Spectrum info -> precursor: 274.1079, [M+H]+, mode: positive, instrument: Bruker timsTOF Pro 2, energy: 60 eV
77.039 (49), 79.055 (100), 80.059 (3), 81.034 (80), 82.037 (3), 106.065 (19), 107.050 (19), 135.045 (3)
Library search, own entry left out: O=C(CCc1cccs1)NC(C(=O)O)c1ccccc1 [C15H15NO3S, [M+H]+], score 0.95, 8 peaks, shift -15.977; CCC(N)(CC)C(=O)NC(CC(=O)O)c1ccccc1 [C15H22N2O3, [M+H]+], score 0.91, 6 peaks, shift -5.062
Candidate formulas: C15H15NO4 (+1.9 ppm), C13H17F2NOS (+2.7 ppm), C10H15F4NO3 (+6.7 ppm); 25 CHNOPSFCl formulas within 10 ppm
Chemical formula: C15H15NO4
Key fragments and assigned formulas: 135.045 C8H7O2+; 107.050 C7H7O+; 106.065 C7H8N+; 81.034 C5H5O+; 79.055 C6H7+; 77.039 C6H5+
Compound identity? 2-[3-(furan-2-yl)propanamido]-2-phenylacetic acid
Suggested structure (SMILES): o1cccc1CCC(=O)NC(C(=O)O)c1ccccc1
